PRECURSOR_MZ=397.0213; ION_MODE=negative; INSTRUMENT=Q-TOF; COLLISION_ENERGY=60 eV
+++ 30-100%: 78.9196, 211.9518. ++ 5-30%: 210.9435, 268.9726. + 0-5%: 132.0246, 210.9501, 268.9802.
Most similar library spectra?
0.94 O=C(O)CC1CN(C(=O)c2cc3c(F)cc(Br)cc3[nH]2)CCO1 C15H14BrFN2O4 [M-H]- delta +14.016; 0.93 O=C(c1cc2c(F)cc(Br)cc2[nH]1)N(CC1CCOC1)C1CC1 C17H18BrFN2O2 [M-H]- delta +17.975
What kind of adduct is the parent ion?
[M-H]-
Anyone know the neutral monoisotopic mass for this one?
398.0277
Elemental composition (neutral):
C16H16BrFN2O4
Precursor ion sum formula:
C16H15BrFN2O4-
Label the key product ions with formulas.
268.9726 C10H7BrFN2O-, 211.9518 C8H4BrFN-, 78.9196 Br-
Any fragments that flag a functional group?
78.9196 = bromide
Can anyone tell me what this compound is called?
2-[1-(6-bromo-4-fluoro-1H-indol-2-yl)-N-(oxan-4-yl)formamido]acetic acid
What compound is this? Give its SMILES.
O=C(O)CN(C(=O)c1cc2c(F)cc(Br)cc2[nH]1)C1CCOCC1
